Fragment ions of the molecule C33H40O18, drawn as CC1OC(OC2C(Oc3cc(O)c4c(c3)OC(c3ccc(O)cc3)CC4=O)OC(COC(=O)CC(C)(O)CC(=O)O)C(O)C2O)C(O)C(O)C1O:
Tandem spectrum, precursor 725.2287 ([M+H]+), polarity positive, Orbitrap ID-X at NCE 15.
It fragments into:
273.0752:999 163.0596:253 315.0866:233 145.0490:215 271.0805:185 127.0384:172 289.0911:158 307.1026:158
